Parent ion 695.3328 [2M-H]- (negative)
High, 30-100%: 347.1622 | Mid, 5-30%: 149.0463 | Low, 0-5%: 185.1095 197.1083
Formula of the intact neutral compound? C19H20N6O
Fragment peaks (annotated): 347.1622 C19H19N6O-, 149.0463 C6H5N4O-
SMILES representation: Cc1noc2ncnc(N3CCC(Cc4nc5ccccc5[nH]4)CC3)c12
Which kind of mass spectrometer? Bruker timsTOF Pro 2
CE: 20/40/60 eV combined
Collision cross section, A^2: 263.7
